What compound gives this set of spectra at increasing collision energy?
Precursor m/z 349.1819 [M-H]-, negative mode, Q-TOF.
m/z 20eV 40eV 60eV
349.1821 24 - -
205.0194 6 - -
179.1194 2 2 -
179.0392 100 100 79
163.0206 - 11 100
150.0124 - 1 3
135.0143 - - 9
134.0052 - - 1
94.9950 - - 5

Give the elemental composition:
C16H26N6OS
Suggested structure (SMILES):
CC(C)CC(CN(C)C)NC(=O)NCc1nc(-c2cccs2)n[nH]1
Annotated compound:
3-[1-(dimethylamino)-4-methylpentan-2-yl]-1-{[3-(thiophen-2-yl)-1H-1,2,4-triazol-5-yl]methyl}urea
